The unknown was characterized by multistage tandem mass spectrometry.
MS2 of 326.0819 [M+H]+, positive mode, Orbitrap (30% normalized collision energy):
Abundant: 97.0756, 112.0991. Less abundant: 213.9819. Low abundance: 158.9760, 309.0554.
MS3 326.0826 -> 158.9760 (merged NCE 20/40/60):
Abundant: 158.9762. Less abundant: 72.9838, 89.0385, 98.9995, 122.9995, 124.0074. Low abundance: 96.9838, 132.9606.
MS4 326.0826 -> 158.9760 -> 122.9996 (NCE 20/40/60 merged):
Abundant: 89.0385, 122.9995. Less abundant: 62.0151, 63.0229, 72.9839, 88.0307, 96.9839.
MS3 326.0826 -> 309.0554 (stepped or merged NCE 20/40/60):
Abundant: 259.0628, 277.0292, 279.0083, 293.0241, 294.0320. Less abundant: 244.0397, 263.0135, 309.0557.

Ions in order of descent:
C15H18Cl2N3O+ -(C8H13N3O)-> C7H5Cl2+ -(ClH)-> C7H4Cl+
C15H18Cl2N3O+ -(H3N)-> C15H15Cl2N2O+
1. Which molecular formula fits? C15H17Cl2N3O
2. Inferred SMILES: COc1c(C(C#N)N2N=C(C)CC2(C)C)ccc(Cl)c1Cl
